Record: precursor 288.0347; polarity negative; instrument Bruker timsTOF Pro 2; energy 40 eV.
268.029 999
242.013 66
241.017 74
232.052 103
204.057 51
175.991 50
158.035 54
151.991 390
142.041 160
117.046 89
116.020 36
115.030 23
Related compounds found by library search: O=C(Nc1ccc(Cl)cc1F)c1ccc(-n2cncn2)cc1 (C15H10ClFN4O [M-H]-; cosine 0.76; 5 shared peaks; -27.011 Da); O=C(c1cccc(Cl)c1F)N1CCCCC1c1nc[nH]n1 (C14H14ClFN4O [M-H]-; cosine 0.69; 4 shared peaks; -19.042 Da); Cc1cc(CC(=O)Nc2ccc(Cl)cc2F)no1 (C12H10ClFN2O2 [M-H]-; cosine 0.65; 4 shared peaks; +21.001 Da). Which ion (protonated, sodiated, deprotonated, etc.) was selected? [M-H]-. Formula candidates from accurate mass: C14H9ClFN3O (+0.5 ppm), C13H9FN3O2P (+1.2 ppm), C16H13Cl2N (-1.8 ppm), C14H11NO4S (+3.8 ppm); 46 CHNOPSFCl formulas within 10 ppm. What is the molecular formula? C14H9ClFN3O. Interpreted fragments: 268.029 C14H7ClN3O-; 151.991 C7H3ClNO-; 142.041 C8H4N3-. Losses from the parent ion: FH (hydrogen fluoride) to 268.029. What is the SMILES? O=C(Nc1cc(Cl)ccc1F)c1ccc2nccn2c1.
